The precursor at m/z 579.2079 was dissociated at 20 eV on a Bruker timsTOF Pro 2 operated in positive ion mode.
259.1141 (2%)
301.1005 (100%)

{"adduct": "[2M+Na]+", "formula": "C14H18N2O2S"}
